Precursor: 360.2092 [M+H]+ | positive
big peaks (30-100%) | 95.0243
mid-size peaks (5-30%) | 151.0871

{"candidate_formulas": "C19H31ClFNO2 (-2.3 ppm), C20H26FN3O2 (+2.8 ppm), C20H29N3OS (-3.4 ppm), C13H23F2N9O (+7.1 ppm); 41 CHNOPSFCl formulas within 10 ppm", "formula": "C20H26FN3O2", "precursor_ion": "C20H27FN3O2+", "fragments": "151.0871 C8H11N2O+, 95.0243 C4H3N2O+", "groups": "amide, benzene ring, pyrazole, aryl fluoride", "smiles": "c1cc(F)ccc1C1(CNC(=O)c2cnn(C(C)(C)C)c2)CCOCC1", "instrument": "Bruker timsTOF Pro 2", "collision_energy": "40 eV", "ccs": "191.4"}
